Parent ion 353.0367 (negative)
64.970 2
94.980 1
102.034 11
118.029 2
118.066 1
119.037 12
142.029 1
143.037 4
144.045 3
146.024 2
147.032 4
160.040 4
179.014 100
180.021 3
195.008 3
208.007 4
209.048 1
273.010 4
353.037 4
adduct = [M-H]-
neutral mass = 354.0441
candidate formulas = C15H15ClN2O4S (-0.4 ppm), C10H9F3N4O7 (+4.6 ppm), C13H14N4O4S2 (-4.7 ppm); 78 CHNOPSFCl formulas within 5 ppm
formula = C15H15ClN2O4S
precursor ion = C15H14ClN2O4S-
fragments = 273.010 C10H10ClN2O3S-, 208.007 C9H6NO3S-, 180.021 C9H7ClNO-, 102.034 C7H4N-
name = 6-chloro-N-[(furan-2-yl)methyl]-N-methyl-2-oxo-1,2,3,4-tetrahydroquinoline-7-sulfonamide
smiles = CN(Cc1ccco1)S(=O)(=O)c1cc2c(cc1Cl)CCC(=O)N2
instrument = Orbitrap ID-X
collision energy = NCE 45
